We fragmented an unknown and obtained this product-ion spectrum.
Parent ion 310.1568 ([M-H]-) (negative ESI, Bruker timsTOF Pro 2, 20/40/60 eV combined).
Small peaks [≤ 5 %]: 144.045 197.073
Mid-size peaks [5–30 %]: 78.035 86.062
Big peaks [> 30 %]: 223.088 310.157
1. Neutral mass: 311.1634
2. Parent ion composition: C18H20N3O2-
3. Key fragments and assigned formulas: 223.088 C14H11N2O-, 144.045 C9H6NO-, 86.062 C4H8NO-, 78.035 C5H4N-
4. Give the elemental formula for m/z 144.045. C9H6NO-
5. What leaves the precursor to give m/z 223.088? C4H9NO
6. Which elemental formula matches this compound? C18H21N3O2
7. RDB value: 10
8. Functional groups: amide, benzene ring, pyridine
9. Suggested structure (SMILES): CC(C)C(=O)NC(C)c1ccc(NC(=O)c2ccncc2)cc1
